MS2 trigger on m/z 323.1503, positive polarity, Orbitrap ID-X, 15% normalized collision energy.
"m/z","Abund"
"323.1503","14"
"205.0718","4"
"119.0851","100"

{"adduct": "[M+H]+", "formula": "C18H18N4O2", "fragments": "205.0718 C9H9N4O2+, 119.0851 C9H11+", "name": "N-[(4-ETHYLPHENYL)METHYL]-2-[5-(PYRIDIN-2-YL)-1,3,4-OXADIAZOL-2-YL]ACETAMIDE", "smiles": "CCc1ccc(CNC(=O)Cc2nnc(-c3ccccn3)o2)cc1"}
